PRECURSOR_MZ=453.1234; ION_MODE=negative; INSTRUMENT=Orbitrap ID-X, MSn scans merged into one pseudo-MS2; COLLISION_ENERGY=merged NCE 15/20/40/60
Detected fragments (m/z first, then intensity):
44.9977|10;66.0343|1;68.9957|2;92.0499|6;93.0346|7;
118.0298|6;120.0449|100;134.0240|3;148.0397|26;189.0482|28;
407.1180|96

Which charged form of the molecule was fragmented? [M+HCOO]-. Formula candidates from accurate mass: C14H30Cl2N2O5S (-0.1 ppm), C21H20N4O3S (-1.0 ppm), C16H21ClN8OS (+1.1 ppm), C16H20F4N4O2S (+2.2 ppm), C23H21ClF4 (-3.9 ppm); 96 CHNOPSFCl formulas within 5 ppm. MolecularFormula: C21H20N4O3S. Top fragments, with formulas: 407.1180 C21H19N4O3S-; 148.0397 C8H6NO2-; 120.0449 C7H6NO-. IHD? 14. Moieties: amide, benzene ring, thiophene, pyrazole. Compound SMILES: O=C(Cn1c(=O)oc2ccccc21)NCCn1nc(-c2cccs2)cc1C1CC1.
